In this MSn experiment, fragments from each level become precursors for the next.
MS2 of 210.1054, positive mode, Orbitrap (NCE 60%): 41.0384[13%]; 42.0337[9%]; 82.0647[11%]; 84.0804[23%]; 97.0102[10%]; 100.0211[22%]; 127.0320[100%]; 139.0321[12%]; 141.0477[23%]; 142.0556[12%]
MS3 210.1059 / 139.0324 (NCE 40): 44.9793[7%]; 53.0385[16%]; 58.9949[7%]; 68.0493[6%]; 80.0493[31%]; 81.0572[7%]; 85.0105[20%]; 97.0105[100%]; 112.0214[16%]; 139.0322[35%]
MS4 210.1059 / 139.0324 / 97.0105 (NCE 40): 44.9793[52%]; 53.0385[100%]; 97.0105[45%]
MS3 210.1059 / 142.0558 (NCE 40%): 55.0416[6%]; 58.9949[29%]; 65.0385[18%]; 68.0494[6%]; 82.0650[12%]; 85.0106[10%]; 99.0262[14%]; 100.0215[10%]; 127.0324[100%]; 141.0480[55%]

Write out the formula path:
C10H16N3S+, minus C4H9N gives C6H7N2S+, minus CH2N2 gives C5H5S+
C10H16N3S+, minus C4H6N gives C6H10N2S+
Which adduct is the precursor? [M+H]+. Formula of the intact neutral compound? C10H15N3S. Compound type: Organoheterocyclic compounds > Azepines. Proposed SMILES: C=CCN1CCc2nc(N)sc2CC1. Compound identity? Talipexole.
